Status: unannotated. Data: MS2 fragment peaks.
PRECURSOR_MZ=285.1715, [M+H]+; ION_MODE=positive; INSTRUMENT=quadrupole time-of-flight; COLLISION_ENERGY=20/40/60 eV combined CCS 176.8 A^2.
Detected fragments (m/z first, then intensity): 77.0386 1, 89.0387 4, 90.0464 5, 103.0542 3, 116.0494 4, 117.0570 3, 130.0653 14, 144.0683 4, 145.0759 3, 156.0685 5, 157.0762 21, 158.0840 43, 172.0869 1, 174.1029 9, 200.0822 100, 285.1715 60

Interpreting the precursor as [M+H]+ gives M = 285.1715 - 1.0073, i.e. 284.1642 Da.
Considering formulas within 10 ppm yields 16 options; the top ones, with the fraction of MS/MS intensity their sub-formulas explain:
C8H22ClFN8 +0.8 ppm, 48%
C16H20N4O +1.8 ppm, 100%
C13H21FN4O2 -2.2 ppm, 7%
C14H25N2O2P -4.0 ppm, 7%
C9H17FN10 +7.2 ppm, 55%
Scoring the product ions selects C16H20N4O (mass error +1.8 ppm, RDBE 9).
Main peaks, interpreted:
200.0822 C11H10N3O+, loss of C5H11N
174.1029 C10H12N3+, loss of C6H9NO
158.0840 C10H10N2+, loss of C6H11N2O
157.0762 C10H9N2+, loss of C6H12N2O
156.0685 C10H8N2+, loss of C6H13N2O
Parts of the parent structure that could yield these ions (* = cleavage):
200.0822 *C(=O)NCc1cccc(-n2ccnc2)c1
174.1029 *NCc1cccc(-n2ccnc2)c1
158.0840 *Cc1cccc(-n2ccnc2)c1
157.0762 *Cc1cccc(-n2ccnc2)c1
Our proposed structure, O=C(NCCC1CC1)NCc1cccc(-n2ccnc2)c1, matches the formula C16H20N4O.
